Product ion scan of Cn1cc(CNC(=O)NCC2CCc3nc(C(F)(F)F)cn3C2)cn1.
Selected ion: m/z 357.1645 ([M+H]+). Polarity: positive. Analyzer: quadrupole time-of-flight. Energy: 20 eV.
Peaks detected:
95.061  1000
246.085  30
275.112  130
317.152  99
337.158  104
357.165  609
Collision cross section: 169.4
